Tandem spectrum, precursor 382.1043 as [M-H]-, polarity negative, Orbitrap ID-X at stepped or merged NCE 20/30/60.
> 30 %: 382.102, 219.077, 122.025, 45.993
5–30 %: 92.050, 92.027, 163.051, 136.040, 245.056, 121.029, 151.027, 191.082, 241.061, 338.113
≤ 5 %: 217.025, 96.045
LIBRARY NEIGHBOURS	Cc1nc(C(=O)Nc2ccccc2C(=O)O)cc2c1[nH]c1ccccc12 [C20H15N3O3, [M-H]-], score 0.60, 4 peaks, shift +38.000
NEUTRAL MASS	383.1117
FORMULA	C19H17N3O6
GROUPS	carboxylic acid, amide, nitro, benzene ring, pyrrolidine
SMILES	O=C(O)c1ccccc1NC(=O)C1CCCN1C(=O)c1ccc([N+](=O)[O-])cc1
